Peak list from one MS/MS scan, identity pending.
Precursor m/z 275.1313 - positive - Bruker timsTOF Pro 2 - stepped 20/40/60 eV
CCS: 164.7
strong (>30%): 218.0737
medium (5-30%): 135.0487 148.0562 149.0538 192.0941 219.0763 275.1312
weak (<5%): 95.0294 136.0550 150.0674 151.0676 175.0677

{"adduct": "[M+H]+", "formula": "C14H15FN4O", "smiles": "Cc1cc(NC(=O)NC2CC2)nn1-c1cccc(F)c1"}
